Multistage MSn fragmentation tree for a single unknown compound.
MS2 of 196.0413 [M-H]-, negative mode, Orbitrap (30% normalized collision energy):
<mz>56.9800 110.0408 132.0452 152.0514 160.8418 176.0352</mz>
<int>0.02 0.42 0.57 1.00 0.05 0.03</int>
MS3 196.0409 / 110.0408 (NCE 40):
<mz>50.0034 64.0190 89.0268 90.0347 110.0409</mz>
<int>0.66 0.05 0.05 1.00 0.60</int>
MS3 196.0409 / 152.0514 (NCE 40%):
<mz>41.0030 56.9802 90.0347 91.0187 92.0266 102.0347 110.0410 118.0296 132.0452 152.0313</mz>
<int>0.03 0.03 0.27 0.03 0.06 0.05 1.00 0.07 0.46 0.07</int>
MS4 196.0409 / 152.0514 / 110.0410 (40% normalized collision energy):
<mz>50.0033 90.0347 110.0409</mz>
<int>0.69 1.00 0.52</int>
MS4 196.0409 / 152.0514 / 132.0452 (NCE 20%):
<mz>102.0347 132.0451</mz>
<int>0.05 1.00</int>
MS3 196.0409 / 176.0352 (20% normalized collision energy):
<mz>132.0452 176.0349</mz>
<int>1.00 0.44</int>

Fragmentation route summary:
C9H7FNO3-, minus C3H2O3 gives C6H5FN-
C9H7FNO3-, minus CO2 gives C8H7FNO-, minus C2H2O gives C6H5FN-
C9H7FNO3-, minus CO2 gives C8H7FNO-, minus FH gives C8H6NO-
C9H7FNO3-, minus FH gives C9H6NO3-
FORMULA: C9H8FNO3
SMILES: CC(=O)Nc1cc(C(=O)O)ccc1F
NAME: 3-acetamido-4-fluorobenzoic acid
